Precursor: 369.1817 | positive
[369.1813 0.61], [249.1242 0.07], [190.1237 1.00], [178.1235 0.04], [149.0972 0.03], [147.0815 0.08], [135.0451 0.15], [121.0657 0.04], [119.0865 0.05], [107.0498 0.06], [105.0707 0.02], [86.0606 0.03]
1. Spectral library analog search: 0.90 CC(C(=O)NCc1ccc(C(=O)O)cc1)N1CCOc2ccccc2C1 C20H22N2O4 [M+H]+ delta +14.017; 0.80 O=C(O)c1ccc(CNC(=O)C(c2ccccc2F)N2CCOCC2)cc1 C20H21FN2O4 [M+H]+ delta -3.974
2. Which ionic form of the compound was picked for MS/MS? [M+H]+
3. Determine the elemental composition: C21H24N2O4
4. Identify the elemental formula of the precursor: C21H25N2O4+
5. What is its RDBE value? 11
6. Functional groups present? carboxylic acid; amide; tertiary amine; benzene ring
7. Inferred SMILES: Cc1ccc2c(c1)CN(C(C)C(=O)NCc1ccc(C(=O)O)cc1)CCO2
8. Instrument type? Bruker timsTOF Pro 2
9. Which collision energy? 20/40/60 eV combined
10. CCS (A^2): 191.7
